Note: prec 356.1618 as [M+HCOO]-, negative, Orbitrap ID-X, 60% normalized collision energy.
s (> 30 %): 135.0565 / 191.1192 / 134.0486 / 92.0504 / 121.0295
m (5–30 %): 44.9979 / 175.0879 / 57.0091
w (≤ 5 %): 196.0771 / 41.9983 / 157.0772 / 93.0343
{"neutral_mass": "311.1634", "precursor_ion": "C19H22N3O4-", "fragments": "191.1192 C11H15N2O-, 135.0565 C7H7N2O-, 134.0486 C7H6N2O-", "diagnostic_ions": "41.9983 = cyanate", "formula": "C18H21N3O2", "rdbe": "10", "groups": "amide, urea, benzene ring", "smiles": "CC(C)(C)N(NC(=O)Nc1ccccc1)C(=O)c1ccccc1"}
